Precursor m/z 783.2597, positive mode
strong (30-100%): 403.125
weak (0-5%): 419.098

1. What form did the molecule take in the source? [2M+Na]+
2. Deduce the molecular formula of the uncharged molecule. C19H19F3N2O3
3. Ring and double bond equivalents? 10
4. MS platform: Bruker timsTOF Pro 2
5. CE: 20/40/60 eV combined
6. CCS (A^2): 268.8
